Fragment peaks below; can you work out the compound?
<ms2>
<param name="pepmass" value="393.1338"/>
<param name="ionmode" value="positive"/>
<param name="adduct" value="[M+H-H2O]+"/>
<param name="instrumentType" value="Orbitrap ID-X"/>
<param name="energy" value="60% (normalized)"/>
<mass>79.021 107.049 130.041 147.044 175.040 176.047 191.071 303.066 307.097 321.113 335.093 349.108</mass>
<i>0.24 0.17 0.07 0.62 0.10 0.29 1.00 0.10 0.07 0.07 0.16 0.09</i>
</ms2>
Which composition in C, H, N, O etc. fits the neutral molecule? C23H22O7. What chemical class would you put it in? Isoflavonoids / Rotenoids. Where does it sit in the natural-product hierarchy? Shikimates and Phenylpropanoids > Isoflavonoids > Rotenoids. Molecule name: Sarcolobine. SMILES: COc1cc2c(cc1OC)C1(O)C(=O)c3ccc4c(c3OC1CO2)C1C(O4)C1(C)C. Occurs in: Sarcolobus globosus.
